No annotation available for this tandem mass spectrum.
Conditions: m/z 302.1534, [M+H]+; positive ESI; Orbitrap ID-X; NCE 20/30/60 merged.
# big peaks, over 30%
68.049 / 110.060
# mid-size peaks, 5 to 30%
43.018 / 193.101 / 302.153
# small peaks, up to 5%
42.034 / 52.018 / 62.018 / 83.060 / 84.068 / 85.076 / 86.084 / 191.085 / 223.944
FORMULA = C13H23N3O3S
SMILES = CCCS(=O)(=O)N1CCN(Cc2c(C)noc2C)CC1
